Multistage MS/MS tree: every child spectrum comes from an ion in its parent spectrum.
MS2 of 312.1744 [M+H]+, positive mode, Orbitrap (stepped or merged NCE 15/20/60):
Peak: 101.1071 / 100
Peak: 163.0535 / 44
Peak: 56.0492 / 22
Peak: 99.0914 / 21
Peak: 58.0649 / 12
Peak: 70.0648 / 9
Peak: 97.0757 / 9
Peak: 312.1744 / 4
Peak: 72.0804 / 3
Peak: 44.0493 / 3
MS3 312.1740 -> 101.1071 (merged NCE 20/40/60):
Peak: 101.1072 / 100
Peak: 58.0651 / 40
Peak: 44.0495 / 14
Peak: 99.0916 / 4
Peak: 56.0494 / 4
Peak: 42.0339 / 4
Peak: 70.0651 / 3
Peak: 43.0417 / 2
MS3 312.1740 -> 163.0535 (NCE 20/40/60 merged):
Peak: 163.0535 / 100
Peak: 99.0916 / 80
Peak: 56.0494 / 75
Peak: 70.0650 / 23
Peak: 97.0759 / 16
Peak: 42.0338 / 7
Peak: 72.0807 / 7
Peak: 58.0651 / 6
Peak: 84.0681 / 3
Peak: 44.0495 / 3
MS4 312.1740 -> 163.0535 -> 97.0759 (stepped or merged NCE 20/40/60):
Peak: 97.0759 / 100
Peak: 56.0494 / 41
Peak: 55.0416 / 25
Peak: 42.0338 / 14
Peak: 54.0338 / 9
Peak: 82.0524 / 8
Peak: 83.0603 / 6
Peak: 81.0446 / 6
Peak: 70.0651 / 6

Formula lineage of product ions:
C15H26N3O2S+ -(C10H13NO2S)-> C5H13N2+
C15H26N3O2S+ -(C10H15N)-> C5H11N2O2S+ -(H2O2S)-> C5H9N2+
Q: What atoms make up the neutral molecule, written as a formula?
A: C15H25N3O2S
Q: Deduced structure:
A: CCC(CNS(=O)(=O)N1CCN(C)CC1)c1ccccc1
